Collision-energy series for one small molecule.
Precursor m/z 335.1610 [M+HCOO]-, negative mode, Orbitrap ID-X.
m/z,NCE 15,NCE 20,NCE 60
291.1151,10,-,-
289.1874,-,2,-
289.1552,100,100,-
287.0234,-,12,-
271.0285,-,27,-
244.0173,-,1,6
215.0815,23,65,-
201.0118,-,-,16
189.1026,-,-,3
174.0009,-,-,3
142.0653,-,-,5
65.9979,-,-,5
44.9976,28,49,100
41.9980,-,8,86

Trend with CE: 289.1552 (C16H21N2O3-) dominant early, 44.9976 (CHO2-) dominant late.
Q: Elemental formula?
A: C16H22N2O3
Q: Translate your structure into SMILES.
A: CC(C)(C)OC(=O)NC(CO)Cc1c[nH]c2ccccc12
Q: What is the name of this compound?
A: Boc-d-tryptophanol
